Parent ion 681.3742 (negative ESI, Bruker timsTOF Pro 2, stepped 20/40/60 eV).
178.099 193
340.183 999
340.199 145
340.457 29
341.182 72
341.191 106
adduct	[2M-H]-
neutral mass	341.1903
formula	C20H24FN3O
fragments	340.183 C20H23FN3O-; 178.099 C9H12N3O-
name	3-[4-(4-fluorophenyl)-2-methylpyrrolidine-1-carbonyl]-5-methyl-4,5,6,7-tetrahydro-2H-indazole
smiles	CC1CCc2n[nH]c(C(=O)N3CC(c4ccc(F)cc4)CC3C)c2C1
